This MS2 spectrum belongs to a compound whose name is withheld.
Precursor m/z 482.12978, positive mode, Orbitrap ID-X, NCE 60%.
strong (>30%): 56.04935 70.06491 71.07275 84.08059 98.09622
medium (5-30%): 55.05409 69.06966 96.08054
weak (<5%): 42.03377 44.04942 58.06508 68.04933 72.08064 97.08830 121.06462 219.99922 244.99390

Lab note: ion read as [M+H]+, so M = 482.12978 - 1.0073 = 481.1225 Da.
Mass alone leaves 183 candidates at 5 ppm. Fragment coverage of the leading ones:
C17H20ClN9O6 0.0 ppm, 100%
C16H20N9O7P +0.4 ppm, 100%
C25H24ClN3O3S -0.4 ppm, 100%
C22H27NO7S2 -0.8 ppm, 100%
C21H23NO12 +1.0 ppm, 100%
NOTE: C25H24ClN3O3S and C21H23NO12 tie on coverage -> reporting C25H24ClN3O3S (-0.4 ppm, RDBE 15)
Explaining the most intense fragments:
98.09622 C6H12N+, loss of C19H13ClN2O3S
84.08059 C5H10N+, loss of C20H15ClN2O3S
71.07275 C4H9N+, loss of C21H16ClN2O3S
70.06491 C4H8N+, loss of C21H17ClN2O3S; pyrrolinium (proline/pyrrolidine immonium)
69.06966 C5H9+, loss of C20H16ClN3O3S
56.04935 C3H6N+, loss of C22H19ClN2O3S
55.05409 C4H7+, loss of C21H18ClN3O3S
Taken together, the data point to COc1cc(-n2cnc3cc(-c4ccc(Cl)cc4)sc3c2=O)ccc1OCCN1CCCC1 (C25H24ClN3O3S).
